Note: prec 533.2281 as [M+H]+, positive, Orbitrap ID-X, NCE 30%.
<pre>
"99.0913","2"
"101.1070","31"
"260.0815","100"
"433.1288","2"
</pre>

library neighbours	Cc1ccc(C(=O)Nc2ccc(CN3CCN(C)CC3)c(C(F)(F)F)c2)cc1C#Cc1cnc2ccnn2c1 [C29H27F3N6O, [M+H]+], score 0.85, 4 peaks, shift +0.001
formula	C29H27F3N6O
class	Benzenoids > Benzene and substituted derivatives > Anilides
smiles	Cc1ccc(C(=O)Nc2ccc(CN3CCN(C)CC3)c(C(F)(F)F)c2)cc1C#Cc1cnc2cccnn12
name	Ponatinib
